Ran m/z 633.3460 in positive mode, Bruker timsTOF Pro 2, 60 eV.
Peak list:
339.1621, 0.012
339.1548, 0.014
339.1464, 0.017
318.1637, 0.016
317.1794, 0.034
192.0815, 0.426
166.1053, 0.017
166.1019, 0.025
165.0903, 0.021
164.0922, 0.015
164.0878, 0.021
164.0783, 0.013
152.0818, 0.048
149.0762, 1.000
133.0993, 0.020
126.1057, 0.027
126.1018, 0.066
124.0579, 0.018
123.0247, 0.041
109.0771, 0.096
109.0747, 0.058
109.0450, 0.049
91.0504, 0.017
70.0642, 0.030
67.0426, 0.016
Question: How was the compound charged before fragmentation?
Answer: [2M+H]+
Question: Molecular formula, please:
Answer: C17H21FN4O
Question: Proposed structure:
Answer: Cn1cc(CCNC(=O)N2CCCC2c2ccc(F)cc2)cn1
